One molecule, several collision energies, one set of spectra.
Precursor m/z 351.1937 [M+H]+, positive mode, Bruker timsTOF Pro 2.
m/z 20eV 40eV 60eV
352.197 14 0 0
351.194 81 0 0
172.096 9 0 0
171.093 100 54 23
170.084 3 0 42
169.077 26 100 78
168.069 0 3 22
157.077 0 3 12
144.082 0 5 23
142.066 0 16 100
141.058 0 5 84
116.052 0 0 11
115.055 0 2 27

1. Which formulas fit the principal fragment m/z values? 171.093 C11H11N2+; 170.084 C11H10N2+; 169.077 C11H9N2+; 168.069 C11H8N2+; 157.077 C10H9N2+; 116.052 C8H6N+
2. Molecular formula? C19H22N6O
3. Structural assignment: COC1CN(Cc2ccc(-c3ccccn3)nc2)CC1c1cn(C)nn1
4. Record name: 5-{[(3S,4S)-3-methoxy-4-(1-methyl-1H-1,2,3-triazol-4-yl)pyrrolidin-1-yl]methyl}-2,2'-bipyridine
